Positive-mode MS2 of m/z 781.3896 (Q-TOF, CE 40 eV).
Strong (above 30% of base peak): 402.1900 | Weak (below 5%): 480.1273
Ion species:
[2M+Na]+
Give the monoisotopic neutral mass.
379.2008
Determine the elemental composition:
C21H25N5O2
Which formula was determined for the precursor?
C42H50N10NaO4+
Product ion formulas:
402.1900 C21H25N5NaO2+
